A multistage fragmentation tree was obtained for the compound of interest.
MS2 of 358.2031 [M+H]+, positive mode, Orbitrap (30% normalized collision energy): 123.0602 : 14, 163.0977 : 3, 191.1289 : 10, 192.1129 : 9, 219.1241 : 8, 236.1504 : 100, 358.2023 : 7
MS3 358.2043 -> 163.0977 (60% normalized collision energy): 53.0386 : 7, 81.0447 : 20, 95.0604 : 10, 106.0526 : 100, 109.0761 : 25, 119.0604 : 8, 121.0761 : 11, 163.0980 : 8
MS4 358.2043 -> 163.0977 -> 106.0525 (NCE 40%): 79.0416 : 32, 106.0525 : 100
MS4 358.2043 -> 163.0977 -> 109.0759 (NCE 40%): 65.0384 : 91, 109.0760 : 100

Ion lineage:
C19H25FN5O+ -(C11H14FNO)-> C8H11N4+ -(C2H5N2)-> C6H6N2+
C19H25FN5O+ -(C11H14FNO)-> C8H11N4+ -(C2H2N2)-> C6H9N2+
Which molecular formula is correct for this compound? C19H24FN5O. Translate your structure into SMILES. Cc1nc(C(N)=O)nc(N2CCC(NC(C)c3ccccc3F)C2)c1C.
